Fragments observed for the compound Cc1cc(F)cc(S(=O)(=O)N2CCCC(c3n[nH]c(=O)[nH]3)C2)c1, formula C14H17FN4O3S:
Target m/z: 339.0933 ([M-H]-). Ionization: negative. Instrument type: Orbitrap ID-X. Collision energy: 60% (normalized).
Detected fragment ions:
30-100% | 109.0454
5-30% | 173.0071 183.0115 124.0563 41.9981 188.0182 167.0931 138.0668
